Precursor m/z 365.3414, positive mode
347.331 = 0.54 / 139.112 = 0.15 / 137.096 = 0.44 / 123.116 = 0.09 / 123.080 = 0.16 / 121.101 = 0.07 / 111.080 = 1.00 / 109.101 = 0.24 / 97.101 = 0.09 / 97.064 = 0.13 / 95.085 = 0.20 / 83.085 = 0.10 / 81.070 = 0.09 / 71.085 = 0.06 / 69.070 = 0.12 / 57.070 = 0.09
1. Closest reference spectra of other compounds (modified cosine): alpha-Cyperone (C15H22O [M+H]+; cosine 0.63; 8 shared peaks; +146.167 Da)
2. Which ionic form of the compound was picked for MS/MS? [M+H]+
3. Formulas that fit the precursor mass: C24H44O2 (0.0 ppm), C17H41FN6O (+4.2 ppm)
4. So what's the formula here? C24H44O2
5. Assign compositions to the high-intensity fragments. 347.331 C24H43O+, 137.096 C9H13O+, 111.080 C7H11O+
6. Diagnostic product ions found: 69.070 = prenyl cation; 57.070 = butyl cation
7. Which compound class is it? Fatty Acyls / Fatty alcohols
8. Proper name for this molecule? tCFA15
9. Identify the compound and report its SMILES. CC1=C(CCCCCCCCCCCCCCCO)C(C)(C)CCC1=O
10. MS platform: Orbitrap ID-X
11. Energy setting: 30% (normalized)
